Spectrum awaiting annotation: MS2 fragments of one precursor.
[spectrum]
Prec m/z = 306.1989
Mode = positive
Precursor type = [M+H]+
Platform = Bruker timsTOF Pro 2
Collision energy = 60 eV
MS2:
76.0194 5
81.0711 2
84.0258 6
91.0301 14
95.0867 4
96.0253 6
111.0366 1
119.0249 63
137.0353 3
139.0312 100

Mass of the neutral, [M+H]+ basis: 306.1989 - 1.0073 = 305.1916 Da
Elemental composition C17H24FN3O (+4.2 ppm, RDBE 7), picked from 13 formulas within 10 ppm.
Explained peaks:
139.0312 C6H4FN2O+, loss of C11H21N
119.0249 C6H3N2O+, loss of C11H22FN
96.0253 C5H3FN+, loss of C12H22N2O
95.0867 C7H11+, loss of C10H14FN3O
The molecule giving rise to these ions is c1cc(F)ncc1NC(=O)N1CCC(C)C2(CCCCC2)C1 (C17H24FN3O).
